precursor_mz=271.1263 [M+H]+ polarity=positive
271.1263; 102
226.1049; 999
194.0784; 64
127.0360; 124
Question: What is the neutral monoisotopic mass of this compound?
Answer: 270.1180
Question: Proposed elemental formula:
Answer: C13H16F2N2O2
Question: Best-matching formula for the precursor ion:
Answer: C13H17F2N2O2+
Question: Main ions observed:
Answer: 226.1049 C12H14F2NO+, 194.0784 C11H10F2N+, 127.0360 C7H5F2+
Question: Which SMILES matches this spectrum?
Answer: COC1CC(C(N)=O)N(Cc2ccc(F)c(F)c2)C1
Question: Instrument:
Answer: Bruker timsTOF Pro 2
Question: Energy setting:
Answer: 20 eV
Question: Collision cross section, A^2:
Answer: 157.6
